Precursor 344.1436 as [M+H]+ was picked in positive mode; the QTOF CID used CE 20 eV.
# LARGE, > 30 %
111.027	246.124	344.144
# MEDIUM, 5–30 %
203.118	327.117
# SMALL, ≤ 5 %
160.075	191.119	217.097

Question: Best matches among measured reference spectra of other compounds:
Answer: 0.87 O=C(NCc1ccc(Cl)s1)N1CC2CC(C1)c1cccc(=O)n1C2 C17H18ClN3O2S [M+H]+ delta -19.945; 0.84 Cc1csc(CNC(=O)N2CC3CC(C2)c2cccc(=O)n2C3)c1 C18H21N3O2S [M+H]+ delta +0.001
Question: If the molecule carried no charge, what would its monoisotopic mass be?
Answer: 343.1354
Question: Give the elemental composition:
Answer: C18H21N3O2S
Question: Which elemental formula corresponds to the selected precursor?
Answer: C18H22N3O2S+
Question: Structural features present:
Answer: urea; pyridine; piperidine; thiophene
Question: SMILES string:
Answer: Cc1cscc1CNC(=O)N1CC2CC(C1)c1cccc(=O)n1C2
